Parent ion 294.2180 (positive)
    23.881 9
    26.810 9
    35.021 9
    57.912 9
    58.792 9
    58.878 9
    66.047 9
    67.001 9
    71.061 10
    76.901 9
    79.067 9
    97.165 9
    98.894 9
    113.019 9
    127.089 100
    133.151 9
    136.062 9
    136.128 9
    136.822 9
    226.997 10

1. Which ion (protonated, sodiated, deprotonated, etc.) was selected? [M+H]+
2. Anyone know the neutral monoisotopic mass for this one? 293.2103
3. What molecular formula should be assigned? C16H27N3O2
4. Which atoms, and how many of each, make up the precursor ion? C16H28N3O2+
5. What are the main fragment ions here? 127.089 C6H11N2O+; 71.061 C3H7N2+; 66.047 C5H6+
6. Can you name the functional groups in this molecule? urea; long alkyl chain
7. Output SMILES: C1CCCCCC(CNC(=O)N(C)Cc2cc(C)on2)C1
8. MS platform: Bruker timsTOF Pro 2
9. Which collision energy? 40 eV
10. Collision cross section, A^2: 255.1
